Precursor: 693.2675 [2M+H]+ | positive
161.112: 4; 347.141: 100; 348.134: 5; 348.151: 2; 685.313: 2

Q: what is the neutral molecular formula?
C16H18F4N2O2
Chemical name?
2-{1-[4-fluoro-2-(trifluoromethyl)benzoyl]azepan-4-yl}acetamide
Can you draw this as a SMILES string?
NC(=O)CC1CCCN(C(=O)c2ccc(F)cc2C(F)(F)F)CC1
Instrument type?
Bruker timsTOF Pro 2
Energy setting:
stepped 20/40/60 eV
CCS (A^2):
249.3
